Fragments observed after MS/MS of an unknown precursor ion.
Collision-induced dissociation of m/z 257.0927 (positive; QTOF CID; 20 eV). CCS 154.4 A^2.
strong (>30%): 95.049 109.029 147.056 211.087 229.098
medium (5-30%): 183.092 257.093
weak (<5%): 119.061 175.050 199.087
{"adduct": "[M+H]+", "neutral_mass": "256.0848", "precursor_ion": "C14H13N2O3+", "fragments": "229.098 C13H13N2O2+, 211.087 C13H11N2O+, 199.087 C12H11N2O+, 183.092 C12H11N2+, 175.050 C9H7N2O2+, 147.056 C8H7N2O+, 119.061 C7H7N2+, 109.029 C6H5O2+", "neutral_losses": "CO (carbon monoxide) to 229.098", "formula": "C14H12N2O3", "rdbe": "10", "groups": "amide; lactam; benzene ring; furan", "smiles": "Cc1ccc(C(=O)N2CC(=O)Nc3ccccc32)o1", "name": "4-(5-methylfuran-2-carbonyl)-1,2,3,4-tetrahydroquinoxalin-2-one"}
